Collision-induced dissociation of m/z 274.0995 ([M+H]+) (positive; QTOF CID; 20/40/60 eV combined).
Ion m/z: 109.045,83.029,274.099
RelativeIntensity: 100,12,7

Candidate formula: C14H12FN3O2
Substructures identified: benzene ring; furan; aryl fluoride
Which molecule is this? N-[(4-fluorophenyl)methyl]-5-(2-methylfuran-3-yl)-1,3,4-oxadiazol-2-amine
Tentative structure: o1c(NCc2ccc(F)cc2)nnc1-c1ccoc1C
